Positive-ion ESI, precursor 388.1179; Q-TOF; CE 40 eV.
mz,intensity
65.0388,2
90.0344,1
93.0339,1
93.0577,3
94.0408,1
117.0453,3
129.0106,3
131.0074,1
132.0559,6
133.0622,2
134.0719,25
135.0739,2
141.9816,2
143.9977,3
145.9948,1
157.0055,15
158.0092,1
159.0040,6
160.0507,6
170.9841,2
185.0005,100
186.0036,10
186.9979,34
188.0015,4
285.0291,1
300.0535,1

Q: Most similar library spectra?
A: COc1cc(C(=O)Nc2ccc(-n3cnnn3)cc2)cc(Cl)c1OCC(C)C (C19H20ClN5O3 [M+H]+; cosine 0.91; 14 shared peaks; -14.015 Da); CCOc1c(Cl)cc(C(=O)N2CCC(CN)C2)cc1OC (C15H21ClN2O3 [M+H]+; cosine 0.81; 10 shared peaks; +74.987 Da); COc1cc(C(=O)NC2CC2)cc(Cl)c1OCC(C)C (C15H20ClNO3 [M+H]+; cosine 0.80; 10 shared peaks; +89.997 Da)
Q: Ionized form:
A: [M+H]+
Q: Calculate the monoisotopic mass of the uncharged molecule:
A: 387.1098
Q: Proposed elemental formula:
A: C18H18ClN5O3
Q: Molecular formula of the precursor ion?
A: C18H19ClN5O3+
Q: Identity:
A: 3-chloro-5-methoxy-4-(propan-2-yloxy)-N-[3-(1H-1,2,3,4-tetrazol-1-yl)phenyl]benzamide
Q: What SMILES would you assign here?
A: COc1cc(C(=O)Nc2cccc(-n3cnnn3)c2)cc(Cl)c1OC(C)C
